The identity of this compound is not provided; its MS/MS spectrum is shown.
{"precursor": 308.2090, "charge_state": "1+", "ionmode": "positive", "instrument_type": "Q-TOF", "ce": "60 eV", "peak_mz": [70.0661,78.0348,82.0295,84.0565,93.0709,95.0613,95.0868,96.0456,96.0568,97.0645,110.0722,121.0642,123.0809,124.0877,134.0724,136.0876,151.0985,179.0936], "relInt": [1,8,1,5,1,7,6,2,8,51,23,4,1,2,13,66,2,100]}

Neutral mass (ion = [M+H]+): 308.2090 - 1.0073 = 307.2017 Da.
Against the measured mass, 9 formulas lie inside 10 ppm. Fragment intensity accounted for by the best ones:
C12H26FN5O3 -0.8 ppm, 98%
C13H30N3O3P -2.5 ppm, 71%
C15H25N5O2 +2.9 ppm, 100%
Given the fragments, C15H25N5O2 is the most plausible formula (+2.9 ppm; RDBE 6).
Annotated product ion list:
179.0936 C8H11N4O+, loss of C7H15NO
136.0876 C7H10N3+, loss of C8H16N2O2
134.0724 C7H8N3+, loss of C8H18N2O2
110.0722 C5H8N3+, loss of C10H18N2O2
97.0645 C6H9O+, loss of C9H17N5O
96.0568 C4H6N3+, loss of C11H20N2O2
78.0348 C5H4N+, loss of C10H22N4O2
These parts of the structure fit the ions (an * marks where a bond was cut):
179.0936 *C(=O)NC1CCc2nc(C)nn2C1
136.0876 *C1CCc2nc(C)nn2C1
134.0724 *C1CCc2nc(C)nn2C1
97.0645 *C1CC(C)(C)CO1
Output: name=1-[(4,4-dimethyloxolan-2-yl)methyl]-3-{2-methyl-5H,6H,7H,8H-[1,2,4]triazolo[1,5-a]pyridin-6-yl}urea; formula=C15H25N5O2; smiles=Cc1nc2n(n1)CC(NC(=O)NCC1CC(C)(C)CO1)CC2
Record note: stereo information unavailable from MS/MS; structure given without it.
